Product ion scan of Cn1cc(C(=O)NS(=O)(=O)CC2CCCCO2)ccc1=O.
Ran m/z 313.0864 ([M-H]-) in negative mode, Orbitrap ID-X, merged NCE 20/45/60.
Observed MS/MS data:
strong (>30%): 313.0862 [C13H17N2O5S-]
medium (5-30%): 41.9982 [CNO-] 151.0508 [C7H7N2O2-]
